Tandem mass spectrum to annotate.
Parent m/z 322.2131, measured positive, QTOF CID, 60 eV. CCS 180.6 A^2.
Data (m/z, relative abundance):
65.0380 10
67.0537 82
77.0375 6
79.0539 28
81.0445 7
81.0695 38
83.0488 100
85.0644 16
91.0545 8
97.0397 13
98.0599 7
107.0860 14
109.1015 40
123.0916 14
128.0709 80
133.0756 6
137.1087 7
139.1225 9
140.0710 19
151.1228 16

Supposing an [M+H]+ ion, M works out to 322.2131 - 1.0073 = 321.2058 Da.
At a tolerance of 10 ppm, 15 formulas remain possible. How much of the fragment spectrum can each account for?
C10H27N9OS -0.3 ppm, 81%
C17H27N3O3 +1.8 ppm, 100%
C11H28N7O2P +5.0 ppm, 96%
C10H24FN9O2 +6.6 ppm, 96%
Looks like C17H27N3O3 is the answer: fragments fit, +1.8 ppm, RDBE 6.
Consistent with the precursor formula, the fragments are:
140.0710 C7H10NO2+, loss of C10H18N2O
128.0709 C6H10NO2+, loss of C11H18N2O
123.0916 C7H11N2+, loss of C10H17NO3
109.1015 C8H13+, loss of C9H15N3O3
85.0644 C5H9O+, loss of C12H19N3O2
83.0488 C5H7O+, loss of C12H21N3O2
81.0695 C6H9+, loss of C11H19N3O3
79.0539 C6H7+, loss of C11H21N3O3
67.0537 C5H7+, loss of C12H21N3O3
Annotated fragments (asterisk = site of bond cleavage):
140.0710 *CNC(=O)C1OCCC1C*
123.0916 *CCC(*)Cn1ccnc1
109.1015 *CC1(*)CCCCCC1
85.0644 *CC1CCOC1*
Record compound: rac-(2R,3R)-N-[(1-hydroxycycloheptyl)methyl]-3-[(1H-imidazol-1-yl)methyl]oxolane-2-carboxamide [C17H27N3O3] O=C(NCC1(O)CCCCCC1)C1OCCC1Cn1ccnc1
